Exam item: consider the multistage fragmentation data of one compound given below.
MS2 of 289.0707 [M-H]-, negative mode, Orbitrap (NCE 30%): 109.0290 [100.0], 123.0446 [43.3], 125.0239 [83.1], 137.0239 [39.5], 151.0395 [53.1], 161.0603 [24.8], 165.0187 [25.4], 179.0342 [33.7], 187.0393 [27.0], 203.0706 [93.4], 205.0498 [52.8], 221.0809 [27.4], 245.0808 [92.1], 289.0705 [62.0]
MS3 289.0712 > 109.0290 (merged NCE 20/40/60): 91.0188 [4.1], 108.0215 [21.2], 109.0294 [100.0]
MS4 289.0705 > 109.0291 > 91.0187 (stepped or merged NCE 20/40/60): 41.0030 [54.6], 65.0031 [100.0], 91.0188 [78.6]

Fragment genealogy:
C15H13O6- -(C9H8O4)-> C6H5O2- -(H2O)-> C6H3O-
1. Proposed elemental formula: C15H14O6
2. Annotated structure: Oc1cc(O)c2c(c1)OC(c1ccc(O)c(O)c1)C(O)C2
3. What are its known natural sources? Camellia sinensis, Vitis vinifera and others
